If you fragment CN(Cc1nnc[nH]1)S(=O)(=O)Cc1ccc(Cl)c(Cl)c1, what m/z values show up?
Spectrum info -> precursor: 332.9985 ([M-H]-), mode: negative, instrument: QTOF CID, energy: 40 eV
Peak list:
strong (>30%): 92.989 111.068 251.966
medium (5-30%): 144.962 158.977
weak (<5%): 63.962 81.033 198.983
